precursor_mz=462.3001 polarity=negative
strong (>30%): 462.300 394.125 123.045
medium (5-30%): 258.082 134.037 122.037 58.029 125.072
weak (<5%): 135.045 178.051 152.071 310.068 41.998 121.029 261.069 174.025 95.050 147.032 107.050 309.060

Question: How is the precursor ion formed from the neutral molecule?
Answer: [M-H]-
Question: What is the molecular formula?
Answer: C30H41NO3
Question: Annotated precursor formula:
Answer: C30H40NO3-
Question: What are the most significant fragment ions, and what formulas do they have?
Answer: 134.037 C8H6O2-, 123.045 C7H7O2-, 122.037 C7H6O2-
Question: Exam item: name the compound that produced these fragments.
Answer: dopamine-C22:6
Question: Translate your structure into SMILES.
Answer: Oc1cc(CCNC(=O)CCC=CCC=CCC=CCC=CCC=CCC=CCC)ccc1O
Question: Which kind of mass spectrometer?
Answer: Orbitrap ID-X
Question: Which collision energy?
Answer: stepped or merged NCE 20/45/60
